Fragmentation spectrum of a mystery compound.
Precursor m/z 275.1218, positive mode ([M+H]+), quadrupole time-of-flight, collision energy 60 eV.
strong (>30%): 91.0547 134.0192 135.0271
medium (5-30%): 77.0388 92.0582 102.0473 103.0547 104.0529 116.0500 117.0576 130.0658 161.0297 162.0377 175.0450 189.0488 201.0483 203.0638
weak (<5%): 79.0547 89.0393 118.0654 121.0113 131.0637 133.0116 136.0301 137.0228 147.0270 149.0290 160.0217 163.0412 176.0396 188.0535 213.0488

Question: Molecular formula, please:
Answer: C15H18N2OS
Question: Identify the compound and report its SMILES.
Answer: OC1CCCN(c2ncc(-c3ccccc3)s2)CC1
